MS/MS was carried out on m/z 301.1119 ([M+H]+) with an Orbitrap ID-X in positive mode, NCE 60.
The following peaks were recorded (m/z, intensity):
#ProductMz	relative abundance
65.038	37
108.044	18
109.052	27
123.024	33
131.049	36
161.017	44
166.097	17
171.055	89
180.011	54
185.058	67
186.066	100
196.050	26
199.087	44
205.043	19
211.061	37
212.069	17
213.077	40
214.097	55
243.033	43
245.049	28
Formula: C15H16N4OS. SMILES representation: C(C)Sc1nnc2ccc(-c3ccc(OCC)cc3)nn12.
